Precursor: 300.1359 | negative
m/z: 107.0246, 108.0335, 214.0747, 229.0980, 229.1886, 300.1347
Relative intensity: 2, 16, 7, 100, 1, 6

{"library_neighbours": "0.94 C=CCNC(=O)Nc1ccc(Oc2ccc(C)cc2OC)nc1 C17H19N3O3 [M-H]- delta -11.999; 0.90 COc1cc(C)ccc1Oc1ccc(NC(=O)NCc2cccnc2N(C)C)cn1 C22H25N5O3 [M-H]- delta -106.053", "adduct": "[M-H]-", "candidate_formulas": "C9H19N9OS (-0.5 ppm), C16H19N3O3 (+1.8 ppm), C9H16FN9O2 (+6.9 ppm); 31 CHNOPSFCl formulas within 10 ppm", "formula": "C16H19N3O3", "fragments": "229.0980 C13H13N2O2-, 214.0747 C12H10N2O2-, 108.0335 C5H4N2O-", "smiles": "CCNC(=O)Nc1ccc(Oc2ccc(C)cc2OC)nc1", "instrument": "Bruker timsTOF Pro 2", "collision_energy": "20 eV", "ccs": "181.6"}
